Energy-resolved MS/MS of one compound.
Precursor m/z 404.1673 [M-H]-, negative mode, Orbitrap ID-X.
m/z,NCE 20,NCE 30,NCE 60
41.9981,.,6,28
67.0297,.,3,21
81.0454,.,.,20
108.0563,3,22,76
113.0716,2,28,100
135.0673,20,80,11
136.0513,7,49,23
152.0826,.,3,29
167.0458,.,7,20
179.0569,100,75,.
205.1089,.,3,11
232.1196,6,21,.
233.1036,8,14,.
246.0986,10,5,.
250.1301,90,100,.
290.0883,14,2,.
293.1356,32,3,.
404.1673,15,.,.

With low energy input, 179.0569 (C7H7N4O2-) is the prominent product ion; with high energy input, 113.0716 (C5H9N2O-) is.
Q: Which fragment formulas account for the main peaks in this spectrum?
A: 293.1356 C12H17N6O3-; 290.0883 C12H12N5O4-; 250.1301 C11H16N5O2-; 246.0986 C11H12N5O2-; 233.1036 C11H13N4O2-; 205.1089 C10H13N4O-; 179.0569 C7H7N4O2-; 167.0458 C7H7N2O3-
Q: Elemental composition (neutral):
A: C17H23N7O5
Q: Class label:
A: Amino acids, peptides, and analogues
Q: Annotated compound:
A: Taltirelin
Q: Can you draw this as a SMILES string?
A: CN1C(=O)CC(C(=O)NC(Cc2cnc[nH]2)C(=O)N2CCCC2C(N)=O)NC1=O
